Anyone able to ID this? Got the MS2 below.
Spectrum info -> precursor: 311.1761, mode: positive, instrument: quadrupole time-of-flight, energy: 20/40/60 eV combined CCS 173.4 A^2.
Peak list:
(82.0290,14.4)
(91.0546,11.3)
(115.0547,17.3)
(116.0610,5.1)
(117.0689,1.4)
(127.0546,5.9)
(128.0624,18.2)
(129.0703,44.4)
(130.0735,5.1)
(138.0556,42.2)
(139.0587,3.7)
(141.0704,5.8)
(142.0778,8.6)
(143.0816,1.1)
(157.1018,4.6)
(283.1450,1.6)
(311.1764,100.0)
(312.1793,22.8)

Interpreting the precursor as [M+H]+ gives M = 311.1761 - 1.0073, i.e. 310.1688 Da.
Formula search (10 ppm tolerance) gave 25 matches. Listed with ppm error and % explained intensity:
C16H23FN2O3 -1.4 ppm, 76%
C19H22N2O2 +2.2 ppm, 82%
C12H19FN8O +7.2 ppm, 61%
C16H26N2O2S -8.6 ppm, 76%
Formula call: C19H22N2O2 | +2.2 ppm | RDBE 10
Assign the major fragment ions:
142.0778 C11H10+, loss of C8H13N2O2
141.0704 C11H9+, loss of C8H14N2O2
138.0556 C7H8NO2+, loss of C12H15N
129.0703 C10H9+, loss of C9H14N2O2
128.0624 C10H8+, loss of C9H15N2O2
127.0546 C10H7+, loss of C9H16N2O2
115.0547 C9H7+, loss of C10H16N2O2
91.0546 C7H7+, loss of C12H16N2O2; benzyl/tropylium
82.0290 C4H4NO+, loss of C15H19NO
The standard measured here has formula C19H22N2O2 and structure CCc1onc(C)c1C(=O)N1Cc2ccccc2C2(CCC2)C1.
